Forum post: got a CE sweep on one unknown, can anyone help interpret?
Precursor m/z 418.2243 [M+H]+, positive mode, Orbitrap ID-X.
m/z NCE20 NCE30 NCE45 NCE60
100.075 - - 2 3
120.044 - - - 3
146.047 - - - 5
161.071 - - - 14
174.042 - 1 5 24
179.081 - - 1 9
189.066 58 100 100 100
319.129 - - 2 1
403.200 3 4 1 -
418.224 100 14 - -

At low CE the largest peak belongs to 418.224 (C24H28N5O2+); by high CE, 189.066 (C10H9N2O2+) is largest.
What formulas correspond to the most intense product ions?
189.066 C10H9N2O2+, 161.071 C9H9N2O+
Provide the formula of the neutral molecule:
C24H27N5O2
Connectivity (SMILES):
COc1c2ccc(C(=O)N3CC(n4c(C(C)(C)C)nc5ccccc54)C3)cc2nn1C
